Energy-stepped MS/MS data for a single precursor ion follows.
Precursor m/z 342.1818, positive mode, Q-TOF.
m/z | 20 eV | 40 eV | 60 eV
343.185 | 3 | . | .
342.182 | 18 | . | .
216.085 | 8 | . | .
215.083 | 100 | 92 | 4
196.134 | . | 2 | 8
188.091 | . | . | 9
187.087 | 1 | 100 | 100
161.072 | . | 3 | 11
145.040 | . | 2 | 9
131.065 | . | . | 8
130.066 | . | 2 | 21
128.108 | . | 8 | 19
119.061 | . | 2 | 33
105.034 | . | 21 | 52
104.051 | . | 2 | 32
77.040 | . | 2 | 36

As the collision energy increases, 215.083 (C12H11N2O2+) gives way to 187.087 (C11H11N2O+) as the dominant ion.
What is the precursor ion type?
[M+H]+
Top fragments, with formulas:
215.083 C12H11N2O2+, 187.087 C11H11N2O+, 161.072 C9H9N2O+, 130.066 C9H8N+, 128.108 C7H14NO+, 119.061 C7H7N2+, 105.034 C7H5O+, 104.051 C7H6N+
Give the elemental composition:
C19H23N3O3
Structure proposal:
C(CCC(=O)N1CCOC2CCCC21)c1nnc(-c2ccccc2)o1
